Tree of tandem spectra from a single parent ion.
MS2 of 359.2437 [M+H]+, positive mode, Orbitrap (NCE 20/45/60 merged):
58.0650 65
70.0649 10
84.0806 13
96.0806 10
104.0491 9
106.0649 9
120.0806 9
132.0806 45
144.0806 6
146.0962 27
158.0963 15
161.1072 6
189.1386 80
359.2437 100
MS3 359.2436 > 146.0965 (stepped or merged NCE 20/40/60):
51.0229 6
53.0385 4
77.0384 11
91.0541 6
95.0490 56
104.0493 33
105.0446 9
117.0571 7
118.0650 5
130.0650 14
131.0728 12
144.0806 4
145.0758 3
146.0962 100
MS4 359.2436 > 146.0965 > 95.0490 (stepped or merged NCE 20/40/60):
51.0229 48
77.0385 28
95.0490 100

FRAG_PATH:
C20H31N4O2+ -(C10H19N3O2)-> C10H12N+
{"formula": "C20H30N4O2", "smiles": "CC(=O)NC1CCCN(C(=O)CN2CCCN(c3ccccc3)CC2)C1"}
